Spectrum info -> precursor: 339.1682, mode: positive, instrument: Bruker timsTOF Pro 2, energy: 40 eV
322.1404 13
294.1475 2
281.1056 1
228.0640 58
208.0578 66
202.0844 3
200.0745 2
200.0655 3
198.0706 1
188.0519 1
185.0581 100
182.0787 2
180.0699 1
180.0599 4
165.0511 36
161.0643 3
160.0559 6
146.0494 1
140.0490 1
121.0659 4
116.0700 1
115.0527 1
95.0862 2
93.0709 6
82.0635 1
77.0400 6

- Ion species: [M+H]+
- Monoisotopic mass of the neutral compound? 338.1606
- Predicted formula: C18H21F3N2O
- Deduce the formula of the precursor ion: C18H22F3N2O+
- Top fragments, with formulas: 322.1404 C18H19F3NO+; 228.0640 C11H9F3NO+; 208.0578 C11H8F2NO+; 185.0581 C10H8F3+; 165.0511 C10H7F2+
- What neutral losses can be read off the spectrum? H3N (ammonia) to 322.1404
- Report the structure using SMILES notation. NC1CC2CC(C(=O)N3CCc4c(cccc4C(F)(F)F)C3)CC12
- Title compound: rac-(1R,5R,6S)-3-[5-(trifluoromethyl)-1,2,3,4-tetrahydroisoquinoline-2-carbonyl]bicyclo[3.2.0]heptan-6-amine
